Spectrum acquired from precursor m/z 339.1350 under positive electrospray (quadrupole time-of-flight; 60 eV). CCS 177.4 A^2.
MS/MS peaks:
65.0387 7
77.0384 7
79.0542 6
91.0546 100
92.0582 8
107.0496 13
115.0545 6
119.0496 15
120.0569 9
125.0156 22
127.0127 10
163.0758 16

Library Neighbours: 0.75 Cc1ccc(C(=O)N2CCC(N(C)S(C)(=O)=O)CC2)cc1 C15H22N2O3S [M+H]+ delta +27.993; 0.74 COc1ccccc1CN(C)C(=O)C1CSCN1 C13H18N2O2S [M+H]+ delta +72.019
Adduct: [M+H]+
Candidate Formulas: C19H18N2O4 (+3.2 ppm), C14H16F2N6O2 (-7.6 ppm), C9H22N8O2S2 (-8.8 ppm); 68 CHNOPSFCl formulas within 10 ppm
Formula: C19H18N2O4
Fragments: 163.0758 C10H11O2+; 120.0569 C8H8O+; 119.0496 C8H7O+; 115.0545 C9H7+; 107.0496 C7H7O+; 91.0546 C7H7+; 77.0384 C6H5+; 65.0387 C5H5+
Smiles: N#Cc1ccccc1OCC(=O)NCCc1ccc2c(c1)OCCO2
Name: 2-(2-cyanophenoxy)-N-[2-(2,3-dihydro-1,4-benzodioxin-6-yl)ethyl]acetamide
